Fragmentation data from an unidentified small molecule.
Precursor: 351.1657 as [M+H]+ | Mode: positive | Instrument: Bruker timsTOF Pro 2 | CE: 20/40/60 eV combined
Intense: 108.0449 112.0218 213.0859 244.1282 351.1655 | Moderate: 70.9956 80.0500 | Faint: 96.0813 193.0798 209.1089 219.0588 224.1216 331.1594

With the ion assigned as [M+H]+, the free molecule has mass 351.1657 - 1.0073 = 350.1584.
How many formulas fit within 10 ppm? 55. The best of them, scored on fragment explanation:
C17H23FN4OS +2.2 ppm, 100%
C14H21F3N4O3 +5.3 ppm, 100%
C10H20F2N10S +6.6 ppm, 100%
The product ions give C17H23FN4OS and C14H21F3N4O3 the same support; formula: C17H23FN4OS (+2.2 ppm, RDBE 8).
Taking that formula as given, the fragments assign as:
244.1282 C11H19FN3S+, loss of C6H5NO
213.0859 C10H14FN2S+, loss of C7H10N2O
193.0798 C10H13N2S+, loss of C7H11FN2O
112.0218 C5H6NS+, loss of C12H18FN3O
108.0449 C6H6NO+, loss of C11H18FN3S
80.0500 C5H6N+, loss of C12H18FN3OS
The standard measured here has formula C17H23FN4OS and structure C(c1csc(C)n1)N1CC(F)CC1CN(C)C(=O)c1cc[nH]c1C.
